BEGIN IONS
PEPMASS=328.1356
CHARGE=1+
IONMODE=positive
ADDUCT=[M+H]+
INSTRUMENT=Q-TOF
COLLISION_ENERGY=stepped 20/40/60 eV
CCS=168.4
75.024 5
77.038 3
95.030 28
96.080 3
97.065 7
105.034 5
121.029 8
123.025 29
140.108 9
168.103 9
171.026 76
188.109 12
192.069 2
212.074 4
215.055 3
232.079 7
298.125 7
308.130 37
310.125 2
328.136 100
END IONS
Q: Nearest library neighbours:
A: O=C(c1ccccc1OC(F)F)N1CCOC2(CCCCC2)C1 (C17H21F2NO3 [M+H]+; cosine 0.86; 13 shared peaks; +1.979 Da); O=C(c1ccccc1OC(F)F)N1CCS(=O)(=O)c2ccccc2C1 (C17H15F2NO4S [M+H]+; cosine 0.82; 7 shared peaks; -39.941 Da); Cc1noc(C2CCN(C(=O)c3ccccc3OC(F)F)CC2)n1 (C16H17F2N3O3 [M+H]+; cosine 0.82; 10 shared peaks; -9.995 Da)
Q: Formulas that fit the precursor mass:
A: C16H19F2NO4 (+0.3 ppm), C11H17N7O5 (-2.4 ppm), C14H24F3NS2 (-5.8 ppm), C13H27Cl2N3S (-6.0 ppm), C16H22FNO3S (-6.5 ppm); 46 CHNOPSFCl formulas within 10 ppm
Q: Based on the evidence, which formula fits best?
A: C16H19F2NO4
Q: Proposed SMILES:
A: O=C(c1ccccc1OC(F)F)N1CCOC2(CCOCC2)C1
